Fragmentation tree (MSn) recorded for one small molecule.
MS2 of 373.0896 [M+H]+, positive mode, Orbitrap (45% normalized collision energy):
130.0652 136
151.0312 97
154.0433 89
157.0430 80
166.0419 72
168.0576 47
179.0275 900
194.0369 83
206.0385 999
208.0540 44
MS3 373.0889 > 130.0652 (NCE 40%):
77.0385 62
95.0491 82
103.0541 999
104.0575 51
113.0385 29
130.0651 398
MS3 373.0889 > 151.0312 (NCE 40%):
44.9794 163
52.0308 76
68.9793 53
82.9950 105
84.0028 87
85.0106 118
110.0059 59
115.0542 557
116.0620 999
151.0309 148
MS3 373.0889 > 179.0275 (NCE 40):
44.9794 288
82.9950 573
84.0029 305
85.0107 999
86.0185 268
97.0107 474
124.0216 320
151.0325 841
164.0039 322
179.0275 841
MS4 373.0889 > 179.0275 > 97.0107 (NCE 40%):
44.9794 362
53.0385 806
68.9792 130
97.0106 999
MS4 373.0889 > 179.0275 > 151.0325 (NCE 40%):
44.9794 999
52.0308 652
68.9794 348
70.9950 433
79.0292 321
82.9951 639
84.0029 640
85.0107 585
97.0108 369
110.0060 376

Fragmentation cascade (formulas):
C18H18ClN4OS+ -(C9H10ClN3OS)-> C9H8N+
C18H18ClN4OS+ -(C9H10N4OS)-> C9H8Cl+
- So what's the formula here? C18H17ClN4OS
- Structure, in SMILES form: CCc1csc(-n2cc(C(=O)N3CCc4c(Cl)cccc4C3)cn2)n1
